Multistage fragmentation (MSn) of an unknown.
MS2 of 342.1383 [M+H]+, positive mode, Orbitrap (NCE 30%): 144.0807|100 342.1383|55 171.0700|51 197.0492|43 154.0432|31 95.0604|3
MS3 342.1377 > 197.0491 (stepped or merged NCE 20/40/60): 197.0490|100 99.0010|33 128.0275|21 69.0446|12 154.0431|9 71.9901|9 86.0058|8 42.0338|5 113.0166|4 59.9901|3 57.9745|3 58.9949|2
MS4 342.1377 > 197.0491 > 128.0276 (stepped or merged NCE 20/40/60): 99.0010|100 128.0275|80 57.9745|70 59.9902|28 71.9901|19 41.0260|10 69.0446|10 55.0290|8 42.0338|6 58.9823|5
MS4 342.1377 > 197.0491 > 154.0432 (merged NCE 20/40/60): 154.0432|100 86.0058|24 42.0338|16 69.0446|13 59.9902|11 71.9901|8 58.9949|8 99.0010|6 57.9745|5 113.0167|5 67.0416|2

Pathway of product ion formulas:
C17H20N5OS+ -(C10H11N)-> C7H9N4OS+ -(C3H3NO)-> C4H6N3S+
C17H20N5OS+ -(C10H11N)-> C7H9N4OS+ -(CHNO)-> C6H8N3S+
Formula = C17H19N5OS
Smiles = Cc1nnc(N2CC(NC(=O)Cc3cn(C)c4ccccc34)C2)s1
Name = N-[1-(5-methyl-1,3,4-thiadiazol-2-yl)azetidin-3-yl]-2-(1-methyl-1H-indol-3-yl)acetamide
